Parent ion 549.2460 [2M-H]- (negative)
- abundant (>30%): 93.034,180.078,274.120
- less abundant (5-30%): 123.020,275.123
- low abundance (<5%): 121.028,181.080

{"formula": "C14H17N3O3", "fragments": "274.120 C14H16N3O3-, 180.078 C8H10N3O2-, 123.020 C5H3N2O2-, 93.034 C6H5O-", "smiles": "C(=O)(NC(C)COc1ccccc1)c1[nH]nc(C)c1O", "instrument": "Bruker timsTOF Pro 2", "collision_energy": "20/40/60 eV combined", "ccs": "233.0"}
